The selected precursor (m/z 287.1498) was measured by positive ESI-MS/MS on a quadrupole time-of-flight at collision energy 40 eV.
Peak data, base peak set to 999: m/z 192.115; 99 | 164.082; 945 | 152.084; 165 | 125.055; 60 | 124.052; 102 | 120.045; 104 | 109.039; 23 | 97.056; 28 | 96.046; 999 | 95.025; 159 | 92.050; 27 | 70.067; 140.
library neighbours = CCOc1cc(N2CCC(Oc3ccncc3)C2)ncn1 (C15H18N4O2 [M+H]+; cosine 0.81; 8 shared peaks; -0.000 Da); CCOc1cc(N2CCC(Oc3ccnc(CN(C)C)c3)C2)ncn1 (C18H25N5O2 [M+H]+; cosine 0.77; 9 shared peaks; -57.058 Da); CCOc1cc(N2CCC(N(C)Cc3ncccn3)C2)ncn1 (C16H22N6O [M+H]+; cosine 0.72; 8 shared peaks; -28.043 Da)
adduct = [M+H]+
candidate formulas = C15H18N4O2 (-1.6 ppm), C12H24F2O3S (+3.8 ppm), C8H23N4O5P (+6.7 ppm), C14H23ClN2O2 (-8.0 ppm), C9H20F2N4O4 (-9.6 ppm); 23 CHNOPSFCl formulas within 10 ppm
formula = C15H18N4O2
precursor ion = C15H19N4O2+
fragments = 192.115 C10H14N3O+; 164.082 C8H10N3O+; 124.052 C5H6N3O+; 120.045 C7H6NO+; 96.046 C5H6NO+; 95.025 C4H3N2O+; 70.067 C4H8N+
diagnostic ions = 70.067 = pyrrolinium (proline/pyrrolidine immonium)
smiles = CCOc1cc(N2CCC(Oc3cccnc3)C2)ncn1
name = 4-ethoxy-6-[3-(pyridin-3-yloxy)pyrrolidin-1-yl]pyrimidine
